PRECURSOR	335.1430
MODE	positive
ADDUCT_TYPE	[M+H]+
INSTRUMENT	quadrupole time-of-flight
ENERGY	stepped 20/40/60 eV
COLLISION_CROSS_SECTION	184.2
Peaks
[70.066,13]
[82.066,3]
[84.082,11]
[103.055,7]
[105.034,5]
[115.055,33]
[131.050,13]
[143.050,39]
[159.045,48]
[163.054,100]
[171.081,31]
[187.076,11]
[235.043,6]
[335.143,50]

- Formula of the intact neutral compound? C17H22N2O3S
- Inferred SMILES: CCOc1ccc(S(=O)(=O)NCC2CCCN2)c2ccccc12
